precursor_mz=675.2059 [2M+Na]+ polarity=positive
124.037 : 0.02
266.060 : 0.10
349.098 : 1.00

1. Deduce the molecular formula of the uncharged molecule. C15H16F2N2O4
2. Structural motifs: carboxylic acid; amide; benzene ring; aryl fluoride
3. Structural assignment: CC(=O)NC(CC(=O)NC1(C(=O)O)CC1)c1c(F)cccc1F
4. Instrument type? Bruker timsTOF Pro 2
5. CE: stepped 20/40/60 eV
6. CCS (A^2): 248.8
